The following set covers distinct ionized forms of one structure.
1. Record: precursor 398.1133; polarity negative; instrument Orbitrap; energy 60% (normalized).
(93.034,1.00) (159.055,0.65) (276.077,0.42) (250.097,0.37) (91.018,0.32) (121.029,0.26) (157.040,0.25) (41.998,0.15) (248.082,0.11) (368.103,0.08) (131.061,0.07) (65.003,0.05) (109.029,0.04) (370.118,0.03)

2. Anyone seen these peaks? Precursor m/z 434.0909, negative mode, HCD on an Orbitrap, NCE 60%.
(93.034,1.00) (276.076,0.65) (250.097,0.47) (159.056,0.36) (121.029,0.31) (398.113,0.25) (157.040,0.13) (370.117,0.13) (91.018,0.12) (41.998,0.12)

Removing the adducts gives 399.1206 from 398.1133 as [M-H]-; 399.1215 from 434.0909 as [M+Cl]-.
Deduce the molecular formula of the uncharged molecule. C23H17N3O4. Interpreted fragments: from the [M-H]- precursor, 276.077 C16H10N3O2-, 250.097 C15H12N3O-, 159.055 C9H7N2O-, 93.034 C6H5O-, 91.018 C6H3O-. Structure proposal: Cc1nc2ccccc2c(=O)n1-c1cccc(NC(=O)c2ccc3c(c2)OCO3)c1.
